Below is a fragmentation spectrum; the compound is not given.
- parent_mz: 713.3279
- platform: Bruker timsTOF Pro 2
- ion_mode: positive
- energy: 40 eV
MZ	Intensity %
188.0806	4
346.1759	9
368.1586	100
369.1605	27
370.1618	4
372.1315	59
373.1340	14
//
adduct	[2M+Na]+
neutral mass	345.1689
precursor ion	C36H46N6NaO8+
fragments	368.1586 C18H23N3NaO4+; 188.0806 C8H11N3NaO+
formula	C18H23N3O4
groups	amide; methoxy; benzene ring; piperidine
smiles	COc1ccc(OC(C)C(=O)N2CCCC(c3nc(C)no3)C2)cc1
name	2-(4-methoxyphenoxy)-1-[3-(3-methyl-1,2,4-oxadiazol-5-yl)piperidin-1-yl]propan-1-one
